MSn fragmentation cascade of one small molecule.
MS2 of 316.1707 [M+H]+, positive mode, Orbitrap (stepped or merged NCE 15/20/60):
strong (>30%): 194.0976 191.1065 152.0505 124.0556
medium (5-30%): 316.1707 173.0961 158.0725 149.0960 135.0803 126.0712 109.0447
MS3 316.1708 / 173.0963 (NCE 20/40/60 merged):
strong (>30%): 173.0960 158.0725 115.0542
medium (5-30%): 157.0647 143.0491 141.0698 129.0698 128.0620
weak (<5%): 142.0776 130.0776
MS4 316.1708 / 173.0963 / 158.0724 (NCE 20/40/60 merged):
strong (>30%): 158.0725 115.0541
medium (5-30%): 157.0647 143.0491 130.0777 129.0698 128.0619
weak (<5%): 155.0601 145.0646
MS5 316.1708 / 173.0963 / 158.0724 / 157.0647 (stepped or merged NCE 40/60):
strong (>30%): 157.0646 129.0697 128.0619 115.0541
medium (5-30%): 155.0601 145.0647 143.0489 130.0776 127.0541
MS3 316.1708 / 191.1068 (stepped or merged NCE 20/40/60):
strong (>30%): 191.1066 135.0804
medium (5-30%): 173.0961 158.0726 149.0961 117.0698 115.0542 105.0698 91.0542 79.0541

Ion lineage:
C19H23FNO2+, minus C7H10FNO gives C12H13O+, minus CH3 gives C11H10O+, minus H gives C11H9O+
C19H23FNO2+, minus C7H8FN gives C12H15O2+
1. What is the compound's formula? C19H22FNO2
2. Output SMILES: COc1ccc(CCCC(=O)Nc2cccc(F)c2C)c(C)c1
